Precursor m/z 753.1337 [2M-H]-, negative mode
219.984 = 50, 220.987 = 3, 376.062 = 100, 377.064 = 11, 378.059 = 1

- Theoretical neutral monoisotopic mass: 377.0700
- Write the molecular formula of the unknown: C15H20ClNO6S
- Main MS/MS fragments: 376.062 C15H19ClNO6S-, 219.984 C7H7ClNO3S-
- What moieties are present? carboxylic acid; methoxy; sulfonamide; benzene ring; aryl chloride
- Proposed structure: COc1cc(Cl)ccc1S(=O)(=O)NCC(C(=O)O)C1CCOCC1
- Instrument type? Bruker timsTOF Pro 2
- Energy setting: 20/40/60 eV combined
- Collision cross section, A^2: 255.4
